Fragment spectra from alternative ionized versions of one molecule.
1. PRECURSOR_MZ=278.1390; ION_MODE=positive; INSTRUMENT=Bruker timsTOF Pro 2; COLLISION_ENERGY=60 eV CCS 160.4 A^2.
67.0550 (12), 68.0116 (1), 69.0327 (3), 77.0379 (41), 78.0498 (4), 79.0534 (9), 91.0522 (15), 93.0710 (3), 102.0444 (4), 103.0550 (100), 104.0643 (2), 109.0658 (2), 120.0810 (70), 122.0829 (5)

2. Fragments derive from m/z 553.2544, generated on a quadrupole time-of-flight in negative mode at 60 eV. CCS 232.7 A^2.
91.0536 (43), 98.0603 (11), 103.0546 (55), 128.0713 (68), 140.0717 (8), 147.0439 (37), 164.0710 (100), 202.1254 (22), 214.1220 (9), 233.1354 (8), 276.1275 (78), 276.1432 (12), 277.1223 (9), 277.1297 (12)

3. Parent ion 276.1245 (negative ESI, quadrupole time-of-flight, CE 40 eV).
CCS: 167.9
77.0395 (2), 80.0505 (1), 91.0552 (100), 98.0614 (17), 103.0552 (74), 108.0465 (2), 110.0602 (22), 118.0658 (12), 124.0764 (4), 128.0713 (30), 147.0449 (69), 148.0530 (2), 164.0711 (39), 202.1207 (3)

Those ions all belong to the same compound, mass 277.1317 from 278.1390 as [M+H]+, 277.1308 from 553.2544 as [2M-H]-, 277.1318 from 276.1245 as [M-H]-.
{"formula": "C15H19NO4", "fragments": "from the [M+H]+ precursor, 120.0810 C8H10N+; 103.0550 C8H7+; 79.0534 C6H7+; 77.0379 C6H5+; 67.0550 C5H7+", "smiles": "O=C(NC(Cc1ccccc1)C(=O)O)C1CCOCC1"}
